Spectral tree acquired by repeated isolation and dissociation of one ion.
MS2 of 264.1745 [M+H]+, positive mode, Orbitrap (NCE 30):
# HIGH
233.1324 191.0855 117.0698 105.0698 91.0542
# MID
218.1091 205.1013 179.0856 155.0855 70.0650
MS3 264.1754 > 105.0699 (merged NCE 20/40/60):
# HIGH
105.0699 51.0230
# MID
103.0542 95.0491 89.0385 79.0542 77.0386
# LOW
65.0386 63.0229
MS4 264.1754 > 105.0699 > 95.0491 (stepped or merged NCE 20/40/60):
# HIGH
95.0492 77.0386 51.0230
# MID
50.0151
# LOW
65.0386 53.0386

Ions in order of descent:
C19H22N+ -(C11H13N)-> C8H9+
FORMULA: C19H21N
CLASS: Benzenoids / Dibenzocycloheptenes
NAME: nortriptyline
SMILES: c12ccccc1CCc1ccccc1C2=CCCNC
